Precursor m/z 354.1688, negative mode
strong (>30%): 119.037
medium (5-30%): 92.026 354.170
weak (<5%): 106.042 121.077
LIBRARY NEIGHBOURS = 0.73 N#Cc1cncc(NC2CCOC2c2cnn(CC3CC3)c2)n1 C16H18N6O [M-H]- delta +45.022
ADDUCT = [M-H]-
FORMULA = C17H21N7O2
FRAGMENTS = 119.037 C5H3N4-, 92.026 C4H2N3-
SMILES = COCCN1C(=O)CC(CNc2nccnc2C#N)C1c1cnn(C)c1
INSTRUMENT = Bruker timsTOF Pro 2
COLLISION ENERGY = 40 eV
CCS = 185.1
